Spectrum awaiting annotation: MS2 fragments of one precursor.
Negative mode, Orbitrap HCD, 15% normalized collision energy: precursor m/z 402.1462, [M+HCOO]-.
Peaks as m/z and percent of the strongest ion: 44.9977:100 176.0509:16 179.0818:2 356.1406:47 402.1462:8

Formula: C19H20FN3O3
Smiles: COc1ccccc1CNC(=O)NC1CC(=O)N(c2cccc(F)c2)C1
